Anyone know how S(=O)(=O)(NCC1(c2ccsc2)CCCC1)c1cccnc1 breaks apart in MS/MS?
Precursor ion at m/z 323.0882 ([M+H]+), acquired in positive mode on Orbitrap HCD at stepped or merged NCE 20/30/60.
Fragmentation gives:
mz,intensity,formula
97.010,100,C5H5S+
323.088,74,C15H19N2O2S2+
159.022,50,C5H7N2O2S+
165.073,41,C10H13S+
79.041,23,C5H5N+
171.022,17,C6H7N2O2S+
81.070,16,C6H9+
96.044,11,
